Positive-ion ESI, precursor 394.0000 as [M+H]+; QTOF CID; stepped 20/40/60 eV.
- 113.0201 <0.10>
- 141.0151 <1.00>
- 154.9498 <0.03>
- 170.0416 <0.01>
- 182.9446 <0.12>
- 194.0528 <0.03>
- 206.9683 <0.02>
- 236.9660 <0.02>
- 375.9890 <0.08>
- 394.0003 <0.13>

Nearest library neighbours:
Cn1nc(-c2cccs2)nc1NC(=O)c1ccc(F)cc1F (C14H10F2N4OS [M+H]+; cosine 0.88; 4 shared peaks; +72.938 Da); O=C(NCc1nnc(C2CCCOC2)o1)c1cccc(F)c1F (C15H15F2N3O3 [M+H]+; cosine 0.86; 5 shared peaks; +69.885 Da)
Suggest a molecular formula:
C16H10BrF2N3O2
Which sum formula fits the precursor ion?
C16H11BrF2N3O2+
Which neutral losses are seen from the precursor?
H2O (water) to 375.9890
Structure, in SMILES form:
O=C(NCc1noc(-c2cccc(Br)c2)n1)c1c(F)cccc1F
Exam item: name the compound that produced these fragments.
N-{[5-(3-bromophenyl)-1,2,4-oxadiazol-3-yl]methyl}-2,6-difluorobenzamide
